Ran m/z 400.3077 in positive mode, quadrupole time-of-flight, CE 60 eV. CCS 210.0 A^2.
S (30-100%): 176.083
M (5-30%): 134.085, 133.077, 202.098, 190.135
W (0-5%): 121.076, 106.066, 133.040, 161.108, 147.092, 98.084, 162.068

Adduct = [M+H]+
Formula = C23H37N5O
Name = N-{[6-(4-methylpiperazin-1-yl)pyridin-3-yl]methyl}-9-azaspiro[5.6]dodecane-9-carboxamide
Smiles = CN1CCN(c2ccc(CNC(=O)N3CCCC4(CCCCC4)CC3)cn2)CC1
